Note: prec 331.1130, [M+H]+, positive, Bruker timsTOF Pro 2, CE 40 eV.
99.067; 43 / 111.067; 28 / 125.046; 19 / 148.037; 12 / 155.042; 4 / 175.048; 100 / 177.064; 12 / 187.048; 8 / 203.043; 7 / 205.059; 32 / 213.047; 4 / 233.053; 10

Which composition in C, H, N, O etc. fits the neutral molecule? C12H13F3N6O2. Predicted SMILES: n1cn(C)c(NC(=O)Cn2nc(C(F)(F)F)c3c2CCOC3)n1.
